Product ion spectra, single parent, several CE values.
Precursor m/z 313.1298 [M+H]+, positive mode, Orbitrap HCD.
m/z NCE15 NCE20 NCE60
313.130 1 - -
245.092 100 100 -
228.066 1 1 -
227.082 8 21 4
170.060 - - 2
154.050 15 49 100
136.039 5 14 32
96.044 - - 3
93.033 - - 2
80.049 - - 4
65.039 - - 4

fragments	245.092 C13H13N2O3+, 227.082 C13H11N2O2+, 136.039 C7H6NO2+
formula	C16H16N4O3
smiles	Cn1cccc(C(=O)NCC(c2ccco2)n2cccn2)c1=O
